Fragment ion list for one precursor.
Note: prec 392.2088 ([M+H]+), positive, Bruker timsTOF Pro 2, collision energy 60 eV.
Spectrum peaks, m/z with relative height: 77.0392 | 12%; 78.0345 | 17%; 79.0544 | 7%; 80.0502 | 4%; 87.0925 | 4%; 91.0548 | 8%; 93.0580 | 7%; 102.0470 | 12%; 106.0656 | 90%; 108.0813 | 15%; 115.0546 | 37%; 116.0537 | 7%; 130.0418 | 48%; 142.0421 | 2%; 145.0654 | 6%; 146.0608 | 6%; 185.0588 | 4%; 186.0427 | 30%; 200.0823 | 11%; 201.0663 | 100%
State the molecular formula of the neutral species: C22H25N5O2. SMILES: COc1ccccc1-c1cc(C(=O)N2CCN(C(C)c3cccnc3)CC2)[nH]n1.
